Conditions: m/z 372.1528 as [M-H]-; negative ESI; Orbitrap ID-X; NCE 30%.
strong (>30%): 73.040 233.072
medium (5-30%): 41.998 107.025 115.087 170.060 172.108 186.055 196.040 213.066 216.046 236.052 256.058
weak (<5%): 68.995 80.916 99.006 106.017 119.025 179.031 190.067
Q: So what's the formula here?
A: C17H22F3N3O3
Q: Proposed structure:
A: CC(C)(C)NC(=O)NC(=O)CNC1Cc2ccccc2OC1C(F)(F)F
